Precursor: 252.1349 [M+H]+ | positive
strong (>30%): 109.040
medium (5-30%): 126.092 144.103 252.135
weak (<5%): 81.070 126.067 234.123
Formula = C12H17N3O3
Fragments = 144.103 C7H14NO2+; 126.092 C7H12NO+; 109.040 C5H5N2O+
Rdbe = 6
Smiles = Cc1[nH]ncc1C(=O)NC1CCC(C(=O)O)CC1
Instrument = Bruker timsTOF Pro 2
Collision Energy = 20 eV
Ccs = 157.5
